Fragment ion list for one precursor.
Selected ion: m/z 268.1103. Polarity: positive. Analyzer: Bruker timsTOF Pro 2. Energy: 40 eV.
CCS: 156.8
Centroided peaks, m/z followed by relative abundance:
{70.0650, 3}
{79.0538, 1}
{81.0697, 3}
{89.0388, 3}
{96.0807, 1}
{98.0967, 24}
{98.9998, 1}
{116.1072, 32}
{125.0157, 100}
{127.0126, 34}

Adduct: [M+H]+
Formula: C14H18ClNO2
Smiles: O=C(Cc1ccccc1Cl)N1CCCC(CO)C1
